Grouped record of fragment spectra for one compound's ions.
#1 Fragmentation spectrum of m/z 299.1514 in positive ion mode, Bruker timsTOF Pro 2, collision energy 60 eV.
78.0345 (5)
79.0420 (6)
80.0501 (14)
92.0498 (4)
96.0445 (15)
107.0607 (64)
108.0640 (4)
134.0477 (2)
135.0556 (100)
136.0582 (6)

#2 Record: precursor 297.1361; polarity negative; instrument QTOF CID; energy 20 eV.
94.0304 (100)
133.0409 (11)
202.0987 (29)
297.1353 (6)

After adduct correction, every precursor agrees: 298.1441 from 299.1514 as [M+H]+; 298.1434 from 297.1361 as [M-H]-.
formula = C16H18N4O2
fragments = from the [M+H]+ precursor, 135.0556 C7H7N2O+, 107.0607 C6H7N2+, 96.0445 C5H6NO+, 80.0501 C5H6N+, 79.0420 C5H5N+
smiles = Cc1ccncc1NC(=O)N1CCC(Oc2cccnc2)C1
name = N-(4-methylpyridin-3-yl)-3-(pyridin-3-yloxy)pyrrolidine-1-carboxamide
